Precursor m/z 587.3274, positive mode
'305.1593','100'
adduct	[2M+Na]+
neutral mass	282.1692
formula	C13H22N4O3
fragments	305.1593 C13H22N4NaO3+
instrument	Bruker timsTOF Pro 2
collision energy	stepped 20/40/60 eV
ccs	236.5
